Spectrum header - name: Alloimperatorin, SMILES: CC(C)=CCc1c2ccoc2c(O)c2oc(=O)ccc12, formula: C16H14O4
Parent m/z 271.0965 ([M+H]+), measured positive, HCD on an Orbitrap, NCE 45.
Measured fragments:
228.042 999
69.069 685
183.080 625
187.038 572
211.075 520
201.055 517
241.050 498
271.096 432
183.044 419
155.049 418
229.048 362
